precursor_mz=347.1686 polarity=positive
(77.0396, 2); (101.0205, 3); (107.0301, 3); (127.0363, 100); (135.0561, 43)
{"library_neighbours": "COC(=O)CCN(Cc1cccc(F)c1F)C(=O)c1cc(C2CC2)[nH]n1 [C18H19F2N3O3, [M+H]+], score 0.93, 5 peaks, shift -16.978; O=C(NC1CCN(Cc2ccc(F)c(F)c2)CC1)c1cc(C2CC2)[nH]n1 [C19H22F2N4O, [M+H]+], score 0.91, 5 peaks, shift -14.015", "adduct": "[M+H]+", "formula": "C18H20F2N4O", "smiles": "O=C(NCC1CCN1Cc1cc(F)ccc1F)c1n[nH]c2c1CCC2", "name": "N-({1-[(2,5-difluorophenyl)methyl]azetidin-2-yl}methyl)-1H,4H,5H,6H-cyclopenta[c]pyrazole-3-carboxamide", "instrument": "Bruker timsTOF Pro 2", "collision_energy": "60 eV", "ccs": "180.4"}
